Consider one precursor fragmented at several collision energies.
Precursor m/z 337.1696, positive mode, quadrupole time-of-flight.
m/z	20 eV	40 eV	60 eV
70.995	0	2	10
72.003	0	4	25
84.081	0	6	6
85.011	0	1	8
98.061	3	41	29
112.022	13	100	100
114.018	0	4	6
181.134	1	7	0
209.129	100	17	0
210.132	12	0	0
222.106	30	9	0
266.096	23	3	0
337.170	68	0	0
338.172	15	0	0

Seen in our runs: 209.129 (C11H17N2O2+) tops the low-energy scan, 112.022 (C5H6NS+) tops the high-energy scan.
Adduct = [M+H]+
Fragments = 266.096 C12H16N3O2S+; 222.106 C11H16N3S+; 209.129 C11H17N2O2+; 112.022 C5H6NS+; 98.061 C5H8NO+
Formula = C16H24N4O2S
Name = N-[(4-methyl-1,3-thiazol-2-yl)methyl]-1-(pyrrolidine-1-carbonyl)piperidine-3-carboxamide
Smiles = Cc1csc(CNC(=O)C2CCCN(C(=O)N3CCCC3)C2)n1
